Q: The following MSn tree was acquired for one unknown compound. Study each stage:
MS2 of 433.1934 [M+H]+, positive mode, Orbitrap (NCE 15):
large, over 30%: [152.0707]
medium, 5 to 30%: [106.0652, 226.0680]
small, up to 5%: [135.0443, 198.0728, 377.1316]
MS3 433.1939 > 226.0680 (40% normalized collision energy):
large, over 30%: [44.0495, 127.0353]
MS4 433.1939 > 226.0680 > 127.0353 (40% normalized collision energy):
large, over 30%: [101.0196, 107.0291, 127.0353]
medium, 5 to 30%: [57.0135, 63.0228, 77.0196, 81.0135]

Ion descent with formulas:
C23H27F2N2O4+ -(C12H17NO2)-> C11H10F2NO2+ -(C4H5NO2)-> C7H5F2+
Formula	C23H26F2N2O4
Class	Organic acids and derivatives > Carboxylic acids and derivatives > Amino acids, peptides, and analogues
Name	dapt
Smiles	N(C(=O)Cc1cc(F)cc(F)c1)C(C)C(=O)NC(C(=O)OC(C)(C)C)c1ccccc1
